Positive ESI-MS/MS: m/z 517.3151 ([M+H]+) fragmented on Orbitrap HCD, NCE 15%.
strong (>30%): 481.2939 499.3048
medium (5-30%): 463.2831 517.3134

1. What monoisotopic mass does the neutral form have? 516.3087
2. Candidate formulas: C30H44O7 (-1.7 ppm), C26H41ClN8O (-2.6 ppm), C21H38F2N10O3 (-3.5 ppm), C27H45FO8 (-3.9 ppm); 78 CHNOPSFCl formulas within 5 ppm
3. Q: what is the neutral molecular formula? C30H44O7
4. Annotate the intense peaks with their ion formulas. 499.3048 C30H43O6+; 481.2939 C30H41O5+; 463.2831 C30H39O4+
5. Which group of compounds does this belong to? Prenol lipids
6. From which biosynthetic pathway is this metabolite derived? Terpenoids > Triterpenoids
7. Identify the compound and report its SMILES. CC(CC(=O)CC(C)C1CC(=O)C2(C)C3=C(C(=O)CC12C)C1(C)CCC(O)C(C)(C)C1CC3O)C(=O)O
8. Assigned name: Ganoderic acid B
9. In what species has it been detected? Ganoderma lucidum, Ganoderma sinense
